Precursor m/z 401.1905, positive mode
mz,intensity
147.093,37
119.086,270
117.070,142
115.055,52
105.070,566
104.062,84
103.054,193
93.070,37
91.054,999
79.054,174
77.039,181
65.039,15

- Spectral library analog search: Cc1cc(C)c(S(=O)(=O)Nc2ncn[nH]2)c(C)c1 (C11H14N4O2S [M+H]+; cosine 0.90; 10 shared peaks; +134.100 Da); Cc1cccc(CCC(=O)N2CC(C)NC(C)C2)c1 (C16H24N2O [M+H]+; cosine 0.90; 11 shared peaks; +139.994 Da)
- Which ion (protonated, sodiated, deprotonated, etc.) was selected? [M+H]+
- Formula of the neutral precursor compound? C22H28N2O3S
- State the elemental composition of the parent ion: C22H29N2O3S+
- Assign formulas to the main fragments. 119.086 C9H11+; 105.070 C8H9+; 103.054 C8H7+; 91.054 C7H7+; 77.039 C6H5+
- Proposed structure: CC(C)c1ccc(S(=O)(=O)NCC2CC(=O)N(CCc3ccccc3)C2)cc1
- Instrument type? Bruker timsTOF Pro 2
- Which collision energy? 60 eV
- Collision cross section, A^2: 197.5
